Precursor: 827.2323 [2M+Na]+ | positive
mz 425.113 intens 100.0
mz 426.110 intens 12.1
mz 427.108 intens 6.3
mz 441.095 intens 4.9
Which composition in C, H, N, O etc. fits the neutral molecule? C18H21F3N2O3S. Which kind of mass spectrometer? Bruker timsTOF Pro 2. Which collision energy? 20/40/60 eV combined. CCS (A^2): 254.4.
